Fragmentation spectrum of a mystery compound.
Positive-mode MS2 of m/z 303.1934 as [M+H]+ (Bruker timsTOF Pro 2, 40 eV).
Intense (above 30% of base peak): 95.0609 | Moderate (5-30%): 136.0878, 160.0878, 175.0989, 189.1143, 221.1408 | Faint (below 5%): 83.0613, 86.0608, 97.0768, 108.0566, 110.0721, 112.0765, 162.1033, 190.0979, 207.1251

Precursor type [M+H]+; M(neutral) = 303.1934 - 1.0073 = 302.1861 Da.
There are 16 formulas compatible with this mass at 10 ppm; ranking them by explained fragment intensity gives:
C15H22N6O +2.0 ppm, 100%
C12H23FN6O2 -1.7 ppm, 99%
C13H27N4O2P -3.4 ppm, 98%
C14H27ClN4O -4.0 ppm, 90%
C14H26N2O5 +6.5 ppm, 72%
C15H22N6O accounts for the largest share of fragment intensity and is selected (+2.0 ppm, RDBE 8).
Sub-formulas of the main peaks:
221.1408 C11H17N4O+, loss of C4H6N2
175.0989 C9H11N4+, loss of C6H12N2O
160.0878 C9H10N3+, loss of C6H13N3O
136.0878 C7H10N3+, loss of C8H13N3O
95.0609 C5H7N2+, loss of C10H16N4O
Fragmentation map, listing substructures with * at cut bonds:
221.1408 *CN1CC(OC)CC1c1nc(C2CC2)n[nH]1
175.0989 *C1CC(c2nc(C3CC3)n[nH]2)N(*)C1
160.0878 *C1CC(*)N(Cc2cncn2C)C1
136.0878 *CC(*)c1nc(C2CC2)n[nH]1
Formula C15H22N6O - structure COC1CC(c2nc(C3CC3)n[nH]2)N(Cc2cncn2C)C1.
